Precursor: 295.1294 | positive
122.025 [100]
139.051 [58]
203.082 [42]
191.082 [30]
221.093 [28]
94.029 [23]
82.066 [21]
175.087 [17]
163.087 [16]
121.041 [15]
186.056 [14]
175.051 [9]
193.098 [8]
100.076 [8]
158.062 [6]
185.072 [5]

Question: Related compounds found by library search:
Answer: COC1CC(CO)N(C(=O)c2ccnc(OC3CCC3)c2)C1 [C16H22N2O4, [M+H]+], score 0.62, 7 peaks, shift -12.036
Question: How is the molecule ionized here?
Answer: [M+H]+
Question: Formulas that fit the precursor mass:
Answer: C13H24FO2PS (+0.9 ppm), C14H18N2O5 (+1.9 ppm), C11H19FN2O6 (-2.0 ppm), C12H20F2N2O2S (+2.6 ppm), C12H23O6P (-3.7 ppm); 30 CHNOPSFCl formulas within 10 ppm
Question: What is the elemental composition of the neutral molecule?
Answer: C14H18N2O5
Question: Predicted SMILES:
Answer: CCOc1cc(C(=O)NC2(C(=O)O)CCOCC2)ccn1
Question: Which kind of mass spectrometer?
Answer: Bruker timsTOF Pro 2
Question: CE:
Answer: 40 eV
Question: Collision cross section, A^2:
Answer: 172.7
